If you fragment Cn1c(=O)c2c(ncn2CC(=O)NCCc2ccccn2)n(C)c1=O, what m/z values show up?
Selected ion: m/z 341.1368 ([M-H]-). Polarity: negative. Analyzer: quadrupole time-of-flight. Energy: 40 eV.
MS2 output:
79.030 | 40; 92.051 | 3; 122.036 | 7; 136.053 | 58; 164.035 | 21;
179.058 | 100
CCS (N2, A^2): 183.5
